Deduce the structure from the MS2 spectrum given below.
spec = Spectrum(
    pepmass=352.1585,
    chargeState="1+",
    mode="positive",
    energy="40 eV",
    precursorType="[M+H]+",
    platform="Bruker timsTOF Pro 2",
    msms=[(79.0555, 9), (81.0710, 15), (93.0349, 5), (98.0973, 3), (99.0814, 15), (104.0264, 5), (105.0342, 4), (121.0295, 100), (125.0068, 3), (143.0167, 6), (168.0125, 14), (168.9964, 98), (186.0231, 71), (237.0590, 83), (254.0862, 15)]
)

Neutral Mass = 351.1504
Precursor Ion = C18H26NO4S+
Fragments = 254.0862 C12H16NO3S+; 237.0590 C12H13O3S+; 186.0231 C7H8NO3S+; 168.9964 C7H5O3S+; 168.0125 C7H6NO2S+; 99.0814 C6H11O+; 81.0710 C6H9+; 79.0555 C6H7+
Diagnostic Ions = 105.0342 = benzoyl
Formula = C18H25NO4S
Rdbe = 7
Smiles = O=C(NCC1(CCO)CC1)c1ccc(S(=O)(=O)C2CCCC2)cc1
